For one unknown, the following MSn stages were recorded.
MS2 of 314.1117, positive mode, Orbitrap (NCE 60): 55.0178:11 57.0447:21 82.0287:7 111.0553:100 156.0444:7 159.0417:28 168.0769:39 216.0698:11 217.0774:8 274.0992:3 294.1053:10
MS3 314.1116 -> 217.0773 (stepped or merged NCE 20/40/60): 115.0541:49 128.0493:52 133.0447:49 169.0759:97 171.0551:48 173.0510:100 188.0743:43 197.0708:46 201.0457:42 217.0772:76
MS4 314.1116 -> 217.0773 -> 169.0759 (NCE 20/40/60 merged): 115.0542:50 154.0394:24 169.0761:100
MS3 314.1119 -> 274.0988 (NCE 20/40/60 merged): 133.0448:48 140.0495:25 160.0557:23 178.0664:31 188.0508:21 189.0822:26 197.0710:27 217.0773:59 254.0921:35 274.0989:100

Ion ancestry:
C14H15F3N3O2+ -(F2H2)-> C14H13FN3O2+
Which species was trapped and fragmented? [M+H]+
What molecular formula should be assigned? C14H14F3N3O2
Output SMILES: c1c(CNc2cc(=O)n(C)c(=O)n2C)cccc1C(F)(F)F
